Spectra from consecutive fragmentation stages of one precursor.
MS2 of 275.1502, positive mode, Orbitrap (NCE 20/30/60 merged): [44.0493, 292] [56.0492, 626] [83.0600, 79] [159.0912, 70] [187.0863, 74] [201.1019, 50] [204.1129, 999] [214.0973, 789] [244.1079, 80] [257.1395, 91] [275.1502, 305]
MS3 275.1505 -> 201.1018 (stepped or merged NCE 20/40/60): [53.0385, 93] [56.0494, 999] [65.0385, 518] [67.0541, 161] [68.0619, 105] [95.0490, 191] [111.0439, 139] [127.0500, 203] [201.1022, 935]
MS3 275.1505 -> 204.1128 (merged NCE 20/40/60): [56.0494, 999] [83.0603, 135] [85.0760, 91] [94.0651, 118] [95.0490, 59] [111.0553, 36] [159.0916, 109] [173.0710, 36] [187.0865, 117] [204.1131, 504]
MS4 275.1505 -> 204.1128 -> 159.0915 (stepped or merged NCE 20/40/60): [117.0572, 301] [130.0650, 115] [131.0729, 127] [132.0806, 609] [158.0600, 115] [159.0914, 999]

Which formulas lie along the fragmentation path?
C14H19N4O2+ -(C3H5NO)-> C11H14N3O+ -(CH3NO)-> C10H11N2+
ADDUCT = [M+H]+
FORMULA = C14H18N4O2
SMILES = CNCC(=O)Nc1c(C)n(C)n(-c2ccccc2)c1=O
